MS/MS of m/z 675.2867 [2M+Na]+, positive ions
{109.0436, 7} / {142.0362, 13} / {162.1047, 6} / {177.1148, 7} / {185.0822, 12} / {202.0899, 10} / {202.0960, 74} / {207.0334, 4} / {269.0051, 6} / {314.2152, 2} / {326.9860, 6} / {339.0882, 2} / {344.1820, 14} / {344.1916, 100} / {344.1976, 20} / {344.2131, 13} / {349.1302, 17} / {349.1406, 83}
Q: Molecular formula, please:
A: C16H18N6O2
Q: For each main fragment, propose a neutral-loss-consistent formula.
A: 202.0960 C9H13N3NaO+, 185.0822 C10H9N4+, 177.1148 C9H13N4+
Q: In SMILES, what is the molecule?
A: c1(C(=O)NC(c2nc(-c3cccnc3)no2)C(C)C)cn(C)cn1
Q: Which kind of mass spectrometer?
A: Bruker timsTOF Pro 2
Q: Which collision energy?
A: 60 eV
Q: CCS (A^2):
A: 236.4
